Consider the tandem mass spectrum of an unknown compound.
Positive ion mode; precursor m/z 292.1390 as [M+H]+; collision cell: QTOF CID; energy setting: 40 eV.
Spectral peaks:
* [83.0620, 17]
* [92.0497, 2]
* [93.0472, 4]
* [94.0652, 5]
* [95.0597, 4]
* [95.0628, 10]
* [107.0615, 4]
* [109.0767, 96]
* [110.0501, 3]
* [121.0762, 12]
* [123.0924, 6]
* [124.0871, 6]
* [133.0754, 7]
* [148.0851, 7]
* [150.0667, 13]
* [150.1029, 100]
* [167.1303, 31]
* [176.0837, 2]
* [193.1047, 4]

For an [M+H]+ ion, the uncharged species has mass 292.1390 - 1.0073 = 291.1317 Da.
17 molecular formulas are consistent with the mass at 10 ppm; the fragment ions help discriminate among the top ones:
C11H16F3N5O +3.5 ppm, 97%
C11H19F2N5S -4.1 ppm, 95%
C13H17N5O3 -4.9 ppm, 93%
C9H21N7S2 +6.0 ppm, 95%
C10H18FN5O4 -8.8 ppm, 92%
Candidates C11H16F3N5O and C9H21N7S2 share identical fragment coverage; final call C11H16F3N5O (+3.5 ppm, RDBE 5).
Annotated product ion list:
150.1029 C8H12N3+, loss of C3H5F3N2O
150.0667 C7H8N3O+, loss of C4H9F3N2
148.0851 C8H10N3+, loss of C3H7F3N2O
133.0754 C8H9N2+, loss of C3H8F3N3O
124.0871 C6H10N3+, loss of C5H7F3N2O
121.0762 C7H9N2+, loss of C4H8F3N3O
83.0620 C4H7N2+, loss of C7H10F3N3O
Possible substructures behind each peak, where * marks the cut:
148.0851 *C1CN(*)CC1c1cn(C)cn1
124.0871 *C(N)C(*)c1cn(C)cn1
83.0620 *c1cn(C)cn1
Record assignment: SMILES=Cn1cnc(C2CN(C(=O)NCC(F)(F)F)CC2N)c1; formula=C11H16F3N5O
